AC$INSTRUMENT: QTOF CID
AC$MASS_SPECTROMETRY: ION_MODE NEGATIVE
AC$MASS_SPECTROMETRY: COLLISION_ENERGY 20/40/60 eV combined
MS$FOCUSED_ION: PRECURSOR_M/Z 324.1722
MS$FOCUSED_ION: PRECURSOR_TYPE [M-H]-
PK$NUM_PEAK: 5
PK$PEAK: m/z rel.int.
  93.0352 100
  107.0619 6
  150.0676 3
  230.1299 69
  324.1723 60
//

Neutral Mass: 325.1790
Fragments: 230.1299 C13H16N3O-, 107.0619 C6H7N2-, 93.0352 C6H5O-
Formula: C19H23N3O2
Groups: amide; benzene ring; pyrazole
Smiles: O=C(NC1CCC(Oc2ccccc2)CC1)c1cc(C2CC2)[nH]n1
